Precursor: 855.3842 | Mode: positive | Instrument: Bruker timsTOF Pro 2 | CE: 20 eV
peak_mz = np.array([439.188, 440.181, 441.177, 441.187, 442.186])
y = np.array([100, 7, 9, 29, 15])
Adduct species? [2M+Na]+. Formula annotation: C22H29ClN4O2. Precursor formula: C44H58Cl2N8NaO4+. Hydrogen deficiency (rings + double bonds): 10.
